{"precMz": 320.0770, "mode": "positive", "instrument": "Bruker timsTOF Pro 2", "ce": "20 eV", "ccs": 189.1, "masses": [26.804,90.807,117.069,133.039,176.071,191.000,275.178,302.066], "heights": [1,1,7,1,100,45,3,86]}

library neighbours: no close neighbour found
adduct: [M+H]+
neutral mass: 319.0690
formula: C13H15F2NO4S
precursor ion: C13H16F2NO4S+
fragments: 302.066 C13H14F2NO3S+
groups: carboxylic acid, sulfonamide, benzene ring, aryl fluoride
smiles: Cc1ccc(S(=O)(=O)NC2CCC(C(=O)O)C2)c(F)c1F
